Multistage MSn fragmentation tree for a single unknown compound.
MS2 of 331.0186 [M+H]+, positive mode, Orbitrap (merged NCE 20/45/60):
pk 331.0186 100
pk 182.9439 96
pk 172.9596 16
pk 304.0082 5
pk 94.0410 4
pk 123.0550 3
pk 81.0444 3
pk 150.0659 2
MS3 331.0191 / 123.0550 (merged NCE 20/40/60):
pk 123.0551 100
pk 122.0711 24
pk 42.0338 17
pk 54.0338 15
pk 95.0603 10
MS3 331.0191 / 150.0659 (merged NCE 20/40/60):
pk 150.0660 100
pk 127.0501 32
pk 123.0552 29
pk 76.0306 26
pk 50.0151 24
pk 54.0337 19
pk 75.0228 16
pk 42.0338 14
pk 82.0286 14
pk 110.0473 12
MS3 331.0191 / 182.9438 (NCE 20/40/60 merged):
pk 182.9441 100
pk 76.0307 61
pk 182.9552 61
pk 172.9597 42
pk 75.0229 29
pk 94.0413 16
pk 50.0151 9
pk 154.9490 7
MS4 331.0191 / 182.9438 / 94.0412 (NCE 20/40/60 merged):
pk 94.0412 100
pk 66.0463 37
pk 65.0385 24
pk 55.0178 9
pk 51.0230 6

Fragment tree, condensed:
C14H12BrN4O+, minus C7H8N4 gives C7H4BrO+
1. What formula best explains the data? C14H11BrN4O
2. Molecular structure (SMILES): Cc1cc2ncc(NC(=O)c3cccc(Br)c3)cn2n1
